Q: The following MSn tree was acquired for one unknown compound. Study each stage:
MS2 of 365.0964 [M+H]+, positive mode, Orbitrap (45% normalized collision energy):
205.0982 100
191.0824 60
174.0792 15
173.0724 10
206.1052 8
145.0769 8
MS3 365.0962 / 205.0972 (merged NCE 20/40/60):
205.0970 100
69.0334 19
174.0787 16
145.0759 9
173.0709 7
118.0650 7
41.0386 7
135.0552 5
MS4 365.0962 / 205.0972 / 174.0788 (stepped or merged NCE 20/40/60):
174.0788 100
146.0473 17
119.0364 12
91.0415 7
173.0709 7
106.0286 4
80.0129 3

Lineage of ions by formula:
C17H18FN2O4S+, minus C6H5FO2S gives C11H13N2O2+, minus CH3O gives C10H10N2O+
{"formula": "C17H17FN2O4S", "smiles": "COc1ccc(NS(=O)(=O)c2ccccc2F)cc1N1CCCC1=O"}
